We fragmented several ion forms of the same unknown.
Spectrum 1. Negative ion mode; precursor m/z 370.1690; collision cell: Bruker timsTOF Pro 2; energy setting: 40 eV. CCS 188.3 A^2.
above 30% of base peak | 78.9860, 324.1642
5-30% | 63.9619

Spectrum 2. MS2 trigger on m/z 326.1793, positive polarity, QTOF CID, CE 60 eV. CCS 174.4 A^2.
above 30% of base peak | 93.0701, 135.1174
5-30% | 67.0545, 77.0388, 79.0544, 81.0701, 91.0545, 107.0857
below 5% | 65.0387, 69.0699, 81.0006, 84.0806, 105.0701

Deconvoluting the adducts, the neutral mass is 325.1708 from 370.1690 as [M+HCOO]-; 325.1720 from 326.1793 as [M+H]+.
Formula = C17H27NO3S
Fragments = from the [M+H]+ precursor, 135.1174 C10H15+; 107.0857 C8H11+; 93.0701 C7H9+; 79.0544 C6H7+; 67.0545 C5H7+
Smiles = CS(=O)(=O)CC1(CNC(=O)C2C3CC4CC(C3)CC2C4)CC1
Name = N-{[1-(methanesulfonylmethyl)cyclopropyl]methyl}adamantane-2-carboxamide
